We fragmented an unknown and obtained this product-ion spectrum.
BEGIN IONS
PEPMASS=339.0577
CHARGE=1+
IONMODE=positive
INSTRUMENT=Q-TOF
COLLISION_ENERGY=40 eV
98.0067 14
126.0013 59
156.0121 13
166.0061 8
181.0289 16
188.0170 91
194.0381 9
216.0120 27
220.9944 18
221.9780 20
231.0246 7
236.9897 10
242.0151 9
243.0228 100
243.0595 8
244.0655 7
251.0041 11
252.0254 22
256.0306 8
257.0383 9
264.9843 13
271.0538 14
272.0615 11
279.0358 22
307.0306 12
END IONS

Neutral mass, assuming [M+H]+: 339.0577 - 1.0073 = 338.0504 Da.
125 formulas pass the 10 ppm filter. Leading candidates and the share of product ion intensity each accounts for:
C9H10F3N6O3P 0.0 ppm, 78%
C13H14N4O3S2 -0.9 ppm, 88%
C9H18F3N2O2PS2 +1.4 ppm, 80%
C7H17Cl2FN6O2S +2.8 ppm, 80%
C15H15ClN2O3S +3.6 ppm, 100%
Only C15H15ClN2O3S explains m/z 272.0615, assigning it to C14H12N2O2S+; C13H14N4O3S2 does not.
Best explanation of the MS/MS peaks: C15H15ClN2O3S (+3.6 ppm, RDBE 9).
The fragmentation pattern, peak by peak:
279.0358 C13H12ClN2OS+, loss of C2H4O2
271.0538 C14H11N2O2S+, loss of CH5ClO
243.0228 C12H7N2O2S+, loss of C3H9ClO
220.9944 C10H6ClN2S+, loss of C5H10O3
156.0121 C6H6NO2S+, loss of C9H10ClNO
126.0013 C5H4NOS+, loss of C10H12ClNO2
98.0067 C4H4NS+, loss of C11H12ClNO3
Cleaved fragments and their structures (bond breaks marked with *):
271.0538 *Cc1ncsc1C(=O)N1CC(C)Oc2c(*)cccc21
156.0121 *C(=O)c1scnc1COC
126.0013 *c1scnc1COC
98.0067 *Cc1ncsc1*
Our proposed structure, O=C(c1scnc1COC)N1CC(C)Oc2c(Cl)cccc21, matches the formula C15H15ClN2O3S.
WARNING: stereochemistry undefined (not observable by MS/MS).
